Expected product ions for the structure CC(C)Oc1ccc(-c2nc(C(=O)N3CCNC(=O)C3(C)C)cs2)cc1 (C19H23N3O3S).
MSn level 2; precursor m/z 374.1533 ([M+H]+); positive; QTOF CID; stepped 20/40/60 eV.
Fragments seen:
MZ          norm. int.
374.154     0.833
346.159     0.741
289.101     0.530
288.117     0.810
247.056     0.522
246.059     1.000
204.012     0.940
203.028     0.400
176.017     0.621
132.045     0.839
119.037     0.192
112.076     0.269
